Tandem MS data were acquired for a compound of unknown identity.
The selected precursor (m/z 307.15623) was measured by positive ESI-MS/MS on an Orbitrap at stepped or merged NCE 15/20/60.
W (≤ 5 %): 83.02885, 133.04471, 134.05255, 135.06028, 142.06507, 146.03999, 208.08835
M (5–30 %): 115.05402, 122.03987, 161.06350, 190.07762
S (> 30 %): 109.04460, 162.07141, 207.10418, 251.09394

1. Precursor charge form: [M+H]+
2. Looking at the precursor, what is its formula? C15H20FN4O2+
3. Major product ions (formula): 251.09394 C11H12FN4O2+; 207.10418 C10H12FN4+; 190.07762 C10H9FN3+; 109.04460 C7H6F+
4. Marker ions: 109.04460 = fluorobenzyl
5. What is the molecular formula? C15H19FN4O2
6. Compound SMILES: CC(C)(C)OC(=O)NCc1cn(Cc2ccccc2F)nn1
